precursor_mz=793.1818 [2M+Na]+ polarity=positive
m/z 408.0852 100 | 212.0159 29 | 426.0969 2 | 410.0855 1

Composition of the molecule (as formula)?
C18H18F3NO3S
Peak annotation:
408.0852 C18H18F3NNaO3S+
MS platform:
Bruker timsTOF Pro 2
Collision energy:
40 eV
Collision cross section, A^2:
260.2
